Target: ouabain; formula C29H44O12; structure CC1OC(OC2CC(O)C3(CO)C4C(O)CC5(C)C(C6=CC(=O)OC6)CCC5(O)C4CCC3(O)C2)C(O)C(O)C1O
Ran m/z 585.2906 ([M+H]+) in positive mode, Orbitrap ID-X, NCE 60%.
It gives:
mz 71.0488 intens 0.458 = C4H7O+
mz 85.0281 intens 0.439 = C4H5O2+
mz 117.0696 intens 0.286 = C9H9+
mz 129.0696 intens 0.697 = C10H9+
mz 131.0854 intens 0.387 = C10H11+
mz 141.0697 intens 0.517 = C11H9+
mz 143.0854 intens 0.582 = C11H11+
mz 157.1011 intens 1.000 = C12H13+
